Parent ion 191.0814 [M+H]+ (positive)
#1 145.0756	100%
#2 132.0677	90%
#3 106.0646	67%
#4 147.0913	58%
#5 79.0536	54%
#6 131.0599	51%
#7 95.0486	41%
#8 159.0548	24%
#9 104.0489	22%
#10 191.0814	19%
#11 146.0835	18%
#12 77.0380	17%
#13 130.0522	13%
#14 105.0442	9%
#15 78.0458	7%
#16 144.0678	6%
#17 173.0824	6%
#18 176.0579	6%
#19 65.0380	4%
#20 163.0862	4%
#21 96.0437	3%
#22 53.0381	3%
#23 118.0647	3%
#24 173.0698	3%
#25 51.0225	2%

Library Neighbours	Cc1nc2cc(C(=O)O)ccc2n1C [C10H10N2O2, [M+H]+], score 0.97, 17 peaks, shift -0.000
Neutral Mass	190.0742
Formula	C10H10N2O2
Fragments	147.0913 C9H11N2+; 145.0756 C9H9N2+; 132.0677 C8H8N2+
Smiles	Cn1c(C)nc2ccc(C(=O)O)cc21
Instrument	Orbitrap ID-X
Collision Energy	NCE 60
